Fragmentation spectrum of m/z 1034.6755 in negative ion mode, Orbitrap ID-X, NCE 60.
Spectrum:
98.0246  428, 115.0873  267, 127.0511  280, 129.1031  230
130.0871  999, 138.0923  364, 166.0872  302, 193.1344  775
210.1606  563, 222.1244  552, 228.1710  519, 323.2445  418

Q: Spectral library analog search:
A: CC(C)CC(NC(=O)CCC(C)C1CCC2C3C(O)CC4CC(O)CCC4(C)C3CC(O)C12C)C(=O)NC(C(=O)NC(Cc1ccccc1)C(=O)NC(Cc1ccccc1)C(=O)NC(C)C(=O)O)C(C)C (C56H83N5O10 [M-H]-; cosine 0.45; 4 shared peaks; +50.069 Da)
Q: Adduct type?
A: [M-H]-
Q: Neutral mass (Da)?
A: 1035.6831
Q: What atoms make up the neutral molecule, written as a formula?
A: C53H93N7O13
Q: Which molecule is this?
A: Surfactin
Q: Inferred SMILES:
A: CC(C)CC1NC(=O)C(CC(C)C)NC(=O)C(CCC(=O)O)NC(=O)CC(CCCCCCCCCC(C)C)OC(=O)C(CC(C)C)NC(=O)C(CC(C)C)NC(=O)C(CC(=O)O)NC(=O)C(C(C)C)NC1=O
Q: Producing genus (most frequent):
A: Bacillus
